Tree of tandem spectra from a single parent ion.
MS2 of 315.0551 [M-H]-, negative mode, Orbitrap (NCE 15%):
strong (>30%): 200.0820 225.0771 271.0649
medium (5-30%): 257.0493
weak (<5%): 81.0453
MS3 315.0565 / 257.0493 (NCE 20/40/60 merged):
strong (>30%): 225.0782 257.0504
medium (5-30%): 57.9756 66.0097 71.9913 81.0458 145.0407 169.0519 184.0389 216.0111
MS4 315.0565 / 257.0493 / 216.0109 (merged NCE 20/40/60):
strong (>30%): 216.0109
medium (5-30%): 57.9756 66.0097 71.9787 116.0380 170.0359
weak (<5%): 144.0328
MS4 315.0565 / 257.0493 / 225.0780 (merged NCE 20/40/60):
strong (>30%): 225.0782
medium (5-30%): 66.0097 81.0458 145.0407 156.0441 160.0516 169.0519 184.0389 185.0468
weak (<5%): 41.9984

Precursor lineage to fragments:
C14H11N4O3S-, minus C2H2O2 gives C12H9N4OS-, minus C3H5 gives C9H4N4OS-
C14H11N4O3S-, minus C2H2O2 gives C12H9N4OS-, minus S gives C12H9N4O-
- Candidate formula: C14H12N4O3S
- In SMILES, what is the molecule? C=CCn1c(=O)c2ccccc2n2c(SCC(=O)O)nnc12
- What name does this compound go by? [(4-allyl-5-oxo-4,5-dihydro[1,2,4]triazolo[4,3-a]quinazolin-1-yl)thio]acetic acid
